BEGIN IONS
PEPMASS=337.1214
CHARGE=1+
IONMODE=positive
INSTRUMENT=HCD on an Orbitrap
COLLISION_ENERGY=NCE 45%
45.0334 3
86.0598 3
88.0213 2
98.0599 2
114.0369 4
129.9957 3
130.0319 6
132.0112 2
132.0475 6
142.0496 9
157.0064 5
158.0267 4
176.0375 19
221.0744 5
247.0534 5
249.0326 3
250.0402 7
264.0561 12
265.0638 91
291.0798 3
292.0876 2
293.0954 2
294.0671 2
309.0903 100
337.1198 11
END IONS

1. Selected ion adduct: [M+H]+
2. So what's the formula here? C16H20N2O4S
3. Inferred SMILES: CCOC(=O)c1sc(=Nc2ccc(OC)cc2)n(CCO)c1C
